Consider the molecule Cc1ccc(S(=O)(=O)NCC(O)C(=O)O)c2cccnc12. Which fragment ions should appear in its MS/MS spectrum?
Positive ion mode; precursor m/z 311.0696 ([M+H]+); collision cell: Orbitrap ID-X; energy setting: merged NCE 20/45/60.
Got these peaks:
mz=143.0727 y=100; mz=311.0697 y=59; mz=265.0640 y=21; mz=235.0535 y=6; mz=208.0425 y=6; mz=142.0649 y=5;
mz=146.0598 y=5; mz=160.0755 y=3
